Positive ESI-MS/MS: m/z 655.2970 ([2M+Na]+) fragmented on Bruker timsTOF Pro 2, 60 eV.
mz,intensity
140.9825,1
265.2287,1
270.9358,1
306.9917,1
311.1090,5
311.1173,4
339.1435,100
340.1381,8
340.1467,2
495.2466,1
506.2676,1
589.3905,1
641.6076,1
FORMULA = C16H20N4O3
PRECURSOR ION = C32H40N8NaO6+
FRAGMENTS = 339.1435 C16H20N4NaO3+
